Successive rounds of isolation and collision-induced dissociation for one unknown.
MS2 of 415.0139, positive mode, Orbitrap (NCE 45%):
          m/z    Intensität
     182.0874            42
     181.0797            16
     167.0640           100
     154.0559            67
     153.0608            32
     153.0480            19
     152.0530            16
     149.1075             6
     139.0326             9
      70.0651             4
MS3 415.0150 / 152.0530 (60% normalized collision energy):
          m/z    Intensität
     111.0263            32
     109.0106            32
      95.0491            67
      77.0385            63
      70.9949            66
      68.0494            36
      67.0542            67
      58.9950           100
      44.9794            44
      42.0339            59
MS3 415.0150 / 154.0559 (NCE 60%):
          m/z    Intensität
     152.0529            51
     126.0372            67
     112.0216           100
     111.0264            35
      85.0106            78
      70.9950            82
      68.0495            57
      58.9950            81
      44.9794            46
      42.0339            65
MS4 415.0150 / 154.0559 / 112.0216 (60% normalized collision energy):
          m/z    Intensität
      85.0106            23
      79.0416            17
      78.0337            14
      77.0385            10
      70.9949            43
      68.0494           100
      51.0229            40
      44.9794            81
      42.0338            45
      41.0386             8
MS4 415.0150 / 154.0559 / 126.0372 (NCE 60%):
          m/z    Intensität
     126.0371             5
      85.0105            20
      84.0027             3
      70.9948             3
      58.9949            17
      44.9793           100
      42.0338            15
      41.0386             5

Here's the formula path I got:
C16H20BrN2O2S2+, minus C8H10BrNO2S gives C8H10NS+
C16H20BrN2O2S2+, minus C9H10BrO2S gives C7H10N2S+, minus C2H4N gives C5H6NS+
C16H20BrN2O2S2+, minus C9H10BrO2S gives C7H10N2S+, minus CH2N gives C6H8NS+
1. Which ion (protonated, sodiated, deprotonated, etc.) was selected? [M+H]+
2. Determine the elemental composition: C16H19BrN2O2S2
3. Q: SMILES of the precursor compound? Cc1ccc(Br)c(S(=O)(=O)N(C)C2CCCc3nc(C)sc32)c1
